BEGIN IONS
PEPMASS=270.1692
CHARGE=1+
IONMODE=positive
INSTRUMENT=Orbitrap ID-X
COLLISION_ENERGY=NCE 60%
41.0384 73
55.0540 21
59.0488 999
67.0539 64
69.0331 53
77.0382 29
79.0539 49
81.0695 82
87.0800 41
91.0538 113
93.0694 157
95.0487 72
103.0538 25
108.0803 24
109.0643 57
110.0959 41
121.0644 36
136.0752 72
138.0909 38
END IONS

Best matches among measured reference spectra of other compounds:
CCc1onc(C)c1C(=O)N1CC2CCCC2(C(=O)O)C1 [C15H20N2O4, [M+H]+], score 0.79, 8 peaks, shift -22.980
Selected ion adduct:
[M+H]+
Candidate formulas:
C9H24ClN5O2 (+0.3 ppm), C8H24N5O3P (+0.9 ppm), C15H24FNS (+2.1 ppm), C14H23NO4 (-2.9 ppm); 6 CHNOPSFCl formulas within 5 ppm
Which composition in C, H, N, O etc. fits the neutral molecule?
C14H23NO4
Q: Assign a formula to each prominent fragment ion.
136.0752 C8H10NO+, 95.0487 C6H7O+, 93.0694 C7H9+, 91.0538 C7H7+, 81.0695 C6H9+, 67.0539 C5H7+, 59.0488 C3H7O+, 41.0384 C3H5+
Please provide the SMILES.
O=C(C(CC)OCC)N1CCC2(CC1)CC2C(=O)O
